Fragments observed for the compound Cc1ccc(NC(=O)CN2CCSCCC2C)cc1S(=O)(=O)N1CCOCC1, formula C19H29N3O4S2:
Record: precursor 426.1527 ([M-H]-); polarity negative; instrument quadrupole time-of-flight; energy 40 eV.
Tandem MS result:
150.0229 ... 46
169.0199 ... 18
196.0077 ... 24
255.0812 ... 100
340.1344 ... 41
366.1489 ... 27
392.1651 ... 56
426.1521 ... 18
Collision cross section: 200.1
